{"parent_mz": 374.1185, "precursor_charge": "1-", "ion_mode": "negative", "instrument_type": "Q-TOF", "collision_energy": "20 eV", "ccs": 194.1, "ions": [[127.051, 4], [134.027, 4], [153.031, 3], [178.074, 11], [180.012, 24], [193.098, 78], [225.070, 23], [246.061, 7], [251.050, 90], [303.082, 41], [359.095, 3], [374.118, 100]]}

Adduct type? [M-H]-. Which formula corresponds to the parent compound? C18H21N3O4S. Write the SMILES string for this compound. COc1ccc(NC(=O)CN(C)C(=O)CNC(=O)c2ccc(C)s2)cc1.
